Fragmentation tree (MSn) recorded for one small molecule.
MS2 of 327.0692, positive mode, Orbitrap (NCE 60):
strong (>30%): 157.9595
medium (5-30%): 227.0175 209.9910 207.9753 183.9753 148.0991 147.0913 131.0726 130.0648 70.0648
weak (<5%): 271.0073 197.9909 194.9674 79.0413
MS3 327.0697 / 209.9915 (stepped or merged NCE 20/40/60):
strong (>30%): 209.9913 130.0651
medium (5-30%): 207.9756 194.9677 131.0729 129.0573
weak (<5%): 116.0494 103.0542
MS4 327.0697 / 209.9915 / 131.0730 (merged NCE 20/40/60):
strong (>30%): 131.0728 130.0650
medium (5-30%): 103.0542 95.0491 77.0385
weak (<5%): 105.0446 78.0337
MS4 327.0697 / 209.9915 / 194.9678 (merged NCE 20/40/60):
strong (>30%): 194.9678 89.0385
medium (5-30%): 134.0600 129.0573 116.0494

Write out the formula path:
C14H20BrN2O2+, minus C5H11NO2 gives C9H9BrN+, minus Br gives C9H9N+
C14H20BrN2O2+, minus C5H11NO2 gives C9H9BrN+, minus CH3 gives C8H6BrN+
adduct: [M+H]+
formula: C14H19BrN2O2
smiles: CC(C)(C)OC(=O)N1CCCC1c1cncc(Br)c1
name: (R)-tert-butyl 2-(5-bromopyridin-3-yl)pyrrolidine-1-carboxylate
